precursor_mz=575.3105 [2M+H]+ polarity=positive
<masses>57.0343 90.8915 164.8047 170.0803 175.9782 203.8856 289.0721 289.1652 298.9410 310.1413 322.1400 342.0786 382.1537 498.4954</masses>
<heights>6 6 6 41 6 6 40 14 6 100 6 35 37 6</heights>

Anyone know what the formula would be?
C17H21NO3
Tentative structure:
O=C(O)C1CCN(C(=O)CC2CCc3ccccc3C2)C1
Assigned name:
1-[2-(1,2,3,4-tetrahydronaphthalen-2-yl)acetyl]pyrrolidine-3-carboxylic acid
Instrument:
Bruker timsTOF Pro 2
Energy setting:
40 eV
Collision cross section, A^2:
230.9
